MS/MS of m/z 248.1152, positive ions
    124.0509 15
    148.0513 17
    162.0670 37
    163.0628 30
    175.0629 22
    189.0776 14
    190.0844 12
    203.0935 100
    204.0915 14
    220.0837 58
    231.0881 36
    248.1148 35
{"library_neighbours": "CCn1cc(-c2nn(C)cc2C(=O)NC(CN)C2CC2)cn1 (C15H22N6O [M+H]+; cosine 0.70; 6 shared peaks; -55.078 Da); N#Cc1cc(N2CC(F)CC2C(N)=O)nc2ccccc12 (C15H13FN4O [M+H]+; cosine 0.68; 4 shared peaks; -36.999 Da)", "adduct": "[M+H]+", "candidate_formulas": "C9H18N3O3P (-2.6 ppm), C11H13N5O2 (+4.0 ppm), C11H21NOS2 (+5.9 ppm), C6H14ClN9 (+7.5 ppm), C6H13F4N5O (+9.3 ppm); 11 CHNOPSFCl formulas within 10 ppm", "formula": "C11H13N5O2", "name": "2-[cyclopropyl({3-methyl-[1,2]oxazolo[5,4-d]pyrimidin-4-yl})amino]acetamide", "smiles": "Cc1noc2ncnc(N(CC(N)=O)C3CC3)c12", "instrument": "Bruker timsTOF Pro 2", "collision_energy": "stepped 20/40/60 eV", "ccs": "152.1"}
